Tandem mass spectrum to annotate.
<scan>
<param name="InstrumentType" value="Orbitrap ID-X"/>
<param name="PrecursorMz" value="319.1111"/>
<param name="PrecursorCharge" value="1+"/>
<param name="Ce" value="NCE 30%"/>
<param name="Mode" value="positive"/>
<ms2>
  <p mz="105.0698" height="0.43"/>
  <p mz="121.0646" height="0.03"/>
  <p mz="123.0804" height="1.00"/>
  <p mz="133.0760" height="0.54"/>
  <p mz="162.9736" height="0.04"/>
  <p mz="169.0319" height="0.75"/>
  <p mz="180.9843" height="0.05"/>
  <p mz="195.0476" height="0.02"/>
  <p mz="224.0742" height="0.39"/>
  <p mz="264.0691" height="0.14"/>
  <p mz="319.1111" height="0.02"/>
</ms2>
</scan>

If [M+H]+ is correct, the neutral compound is 319.1111 - 1.0073 = 318.1038 Da.
Taking C16H18N2O3S from the 33 candidates at 5 ppm (0.0 ppm error, RDBE 9).
Main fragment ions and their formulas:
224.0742 C11H14NO2S+, loss of C5H5NO
169.0319 C8H9O2S+, loss of C8H10N2O
133.0760 C8H9N2+, loss of C8H10O3S
105.0698 C8H9+, loss of C8H10N2O3S
Give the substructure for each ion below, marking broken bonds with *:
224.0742 *C1CN(S(=O)(=O)c2cc(C)ccc2C)C1
169.0319 *S(=O)(=O)c1cc(C)ccc1C
105.0698 *c1cc(C)ccc1C
Spectrum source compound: Cc1ccc(C)c(S(=O)(=O)N2CC(Oc3ccncc3)C2)c1, C16H18N2O3S.
